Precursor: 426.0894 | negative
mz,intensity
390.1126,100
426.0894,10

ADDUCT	[M+Cl]-
CANDIDATE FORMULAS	C18H21N3O5S (-0.5 ppm), C17H19FN5O3P (-2.4 ppm), C19H22NO6P (+3.9 ppm); 68 CHNOPSFCl formulas within 5 ppm
FORMULA	C18H21N3O5S
NEUTRAL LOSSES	ClH (hydrogen chloride) to 390.1126
SMILES	Cn1cc(S(=O)(=O)N2CCCCC2)cc1C(=O)Nc1ccc2c(c1)OCO2
INSTRUMENT	Orbitrap ID-X
COLLISION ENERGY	NCE 15%
